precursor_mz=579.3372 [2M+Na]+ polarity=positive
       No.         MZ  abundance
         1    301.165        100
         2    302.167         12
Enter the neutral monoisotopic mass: 278.1743
Give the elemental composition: C14H22N4O2
Instrument: Bruker timsTOF Pro 2
Which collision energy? 20/40/60 eV combined
CCS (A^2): 232.3
